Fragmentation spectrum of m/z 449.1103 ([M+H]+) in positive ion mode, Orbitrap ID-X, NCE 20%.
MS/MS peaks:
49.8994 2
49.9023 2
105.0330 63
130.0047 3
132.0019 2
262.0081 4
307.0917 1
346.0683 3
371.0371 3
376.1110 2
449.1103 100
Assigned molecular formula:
C23H20N4O2S2
Molecular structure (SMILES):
COc1ccc(-c2c(C)sc(=NC(=O)c3ccccc3)n2-c2cnc(SC)nc2)cc1
